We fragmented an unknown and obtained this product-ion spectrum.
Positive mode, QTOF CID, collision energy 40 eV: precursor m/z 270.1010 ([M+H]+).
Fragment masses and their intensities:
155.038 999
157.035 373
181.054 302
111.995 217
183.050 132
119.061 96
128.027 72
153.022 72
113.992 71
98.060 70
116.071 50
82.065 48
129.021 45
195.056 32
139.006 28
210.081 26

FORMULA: C12H16ClN3O2
RDBE: 6
SMILES: O=C(O)CCN1CCN(c2ccc(Cl)cn2)CC1
